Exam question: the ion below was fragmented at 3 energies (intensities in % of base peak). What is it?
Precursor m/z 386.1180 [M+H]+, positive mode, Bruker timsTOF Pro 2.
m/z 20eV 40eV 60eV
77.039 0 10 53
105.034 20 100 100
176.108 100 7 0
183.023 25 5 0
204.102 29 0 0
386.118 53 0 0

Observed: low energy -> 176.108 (C11H14NO+) base peak; high energy -> 105.034 (C7H5O+) base peak.
{"fragments": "204.102 C12H14NO2+, 176.108 C11H14NO+, 105.034 C7H5O+, 77.039 C6H5+", "formula": "C19H19N3O4S", "smiles": "CC(C)C(NC(=O)c1ccccc1)C(=O)OCc1cc(=O)n2ccsc2n1"}
